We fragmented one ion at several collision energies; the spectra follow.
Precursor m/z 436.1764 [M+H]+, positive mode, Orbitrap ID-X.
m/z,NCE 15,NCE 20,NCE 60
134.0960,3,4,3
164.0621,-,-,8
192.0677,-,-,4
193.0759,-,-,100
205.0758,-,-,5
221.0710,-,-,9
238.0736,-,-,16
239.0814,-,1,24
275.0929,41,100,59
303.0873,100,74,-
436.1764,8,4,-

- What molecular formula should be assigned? C26H21N5O2
- Please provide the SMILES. O=C(Cn1ncn2nc(-c3cccc4ccccc34)cc2c1=O)N1CCCc2ccccc21
